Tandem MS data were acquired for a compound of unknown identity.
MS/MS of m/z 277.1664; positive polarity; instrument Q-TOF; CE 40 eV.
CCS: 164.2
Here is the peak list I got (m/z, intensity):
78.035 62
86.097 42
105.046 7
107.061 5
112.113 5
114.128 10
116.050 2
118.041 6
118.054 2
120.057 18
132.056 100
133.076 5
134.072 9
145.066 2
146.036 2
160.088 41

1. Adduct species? [M+H]+
2. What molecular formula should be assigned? C14H20N4O2
3. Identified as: 4-[3-(diethylamino)propyl]-3-(pyridin-3-yl)-4,5-dihydro-1,2,4-oxadiazol-5-one
4. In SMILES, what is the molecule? CCN(CC)CCCn1c(-c2cccnc2)noc1=O
